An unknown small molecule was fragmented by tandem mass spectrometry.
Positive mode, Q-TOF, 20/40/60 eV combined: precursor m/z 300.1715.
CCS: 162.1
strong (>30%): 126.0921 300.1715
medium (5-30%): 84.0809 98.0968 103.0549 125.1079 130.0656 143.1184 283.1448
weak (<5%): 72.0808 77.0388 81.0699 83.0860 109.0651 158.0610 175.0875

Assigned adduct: [M+H]+. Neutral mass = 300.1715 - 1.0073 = 299.1642 Da.
Filtering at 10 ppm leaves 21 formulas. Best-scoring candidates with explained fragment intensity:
C8H23FN7O2P +2.5 ppm, 86%
C17H21N3O2 +2.8 ppm, 100%
C10H18FN9O +8.0 ppm, 98%
Equal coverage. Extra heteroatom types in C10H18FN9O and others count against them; C17H21N3O2 stands (+2.8 ppm, RDBE 9).
Sub-formulas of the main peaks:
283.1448 C17H19N2O2+, loss of ammonia (H3N)
143.1184 C7H15N2O+, loss of C10H7NO
130.0656 C9H8N+, loss of C8H14N2O2
126.0921 C7H12NO+, loss of C10H10N2O
125.1079 C7H13N2+, loss of C10H9NO2
103.0549 C8H7+, loss of C9H15N3O2
84.0809 C5H10N+, loss of C12H12N2O2; tetrahydropyridinium (piperidine type)
Bond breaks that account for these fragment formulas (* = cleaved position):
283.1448 *C(=O)CCC(NC(=O)Cc1ccccc1CC#N)C(*)(C)C
143.1184 *NC1CCC(=O)NC1(C)C
130.0656 *Cc1ccccc1CC#N
126.0921 *C1CCC(=O)NC1(C)C
Hence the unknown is CC1(C)NC(=O)CCC1NC(=O)Cc1ccccc1CC#N, corresponding to C17H21N3O2.
